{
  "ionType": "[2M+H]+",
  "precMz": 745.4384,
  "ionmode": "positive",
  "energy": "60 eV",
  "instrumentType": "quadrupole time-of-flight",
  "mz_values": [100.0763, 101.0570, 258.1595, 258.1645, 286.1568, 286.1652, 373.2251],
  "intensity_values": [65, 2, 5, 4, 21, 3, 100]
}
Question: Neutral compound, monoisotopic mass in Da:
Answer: 372.2161
Question: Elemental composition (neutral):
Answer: C20H28N4O3
Question: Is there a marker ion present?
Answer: 100.0763 = methylene-morpholinium
Question: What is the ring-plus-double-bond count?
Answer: 9
Question: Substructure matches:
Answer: amide, tertiary amine, nitrile, morpholine
Question: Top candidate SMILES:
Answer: N#Cc1c2c(n(CC3CCCO3)c1NC(=O)CN1CCOCC1)CCCC2
Question: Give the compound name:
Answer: N-{3-cyano-1-[(oxolan-2-yl)methyl]-4,5,6,7-tetrahydro-1H-indol-2-yl}-2-(morpholin-4-yl)acetamide
